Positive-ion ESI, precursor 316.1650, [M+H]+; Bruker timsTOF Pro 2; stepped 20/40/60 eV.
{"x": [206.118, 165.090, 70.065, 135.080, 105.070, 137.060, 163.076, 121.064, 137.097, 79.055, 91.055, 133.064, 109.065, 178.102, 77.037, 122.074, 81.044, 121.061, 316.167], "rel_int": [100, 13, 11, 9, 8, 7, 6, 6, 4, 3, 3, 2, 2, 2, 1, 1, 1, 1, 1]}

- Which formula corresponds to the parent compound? C17H21N3O3
- Does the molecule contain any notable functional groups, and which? methoxy; tertiary amine; benzene ring
- Structure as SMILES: C1CC1c1noc(C(C)N2CCOc3cc(OC)ccc3C2)n1
